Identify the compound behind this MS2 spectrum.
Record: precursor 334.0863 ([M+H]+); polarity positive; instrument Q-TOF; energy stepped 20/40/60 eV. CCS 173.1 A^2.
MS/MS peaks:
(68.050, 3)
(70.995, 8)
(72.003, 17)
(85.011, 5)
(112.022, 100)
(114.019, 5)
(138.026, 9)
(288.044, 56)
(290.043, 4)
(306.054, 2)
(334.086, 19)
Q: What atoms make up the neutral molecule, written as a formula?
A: C15H15N3O4S
Q: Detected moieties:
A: ester; furan; thiazole; pyrimidine
Q: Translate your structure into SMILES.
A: CCOC(=O)c1c(C)oc2ncn(Cc3nc(C)cs3)c(=O)c12
